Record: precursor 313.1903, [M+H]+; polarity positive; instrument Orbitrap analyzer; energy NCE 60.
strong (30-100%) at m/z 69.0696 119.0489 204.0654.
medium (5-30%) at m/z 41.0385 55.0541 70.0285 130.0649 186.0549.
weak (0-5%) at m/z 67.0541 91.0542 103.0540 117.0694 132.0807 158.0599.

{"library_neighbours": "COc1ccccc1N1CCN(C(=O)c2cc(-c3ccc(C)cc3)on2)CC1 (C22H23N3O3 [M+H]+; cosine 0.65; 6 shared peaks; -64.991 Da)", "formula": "C19H24N2O2", "precursor_ion": "C19H25N2O2+", "fragments": "119.0489 C8H7O+, 69.0696 C5H9+, 55.0541 C4H7+", "groups": "amide, benzene ring, piperidine", "smiles": "Cc1ccc(-c2cc(C(=O)N3C(C)CC(C)CC3C)no2)cc1"}
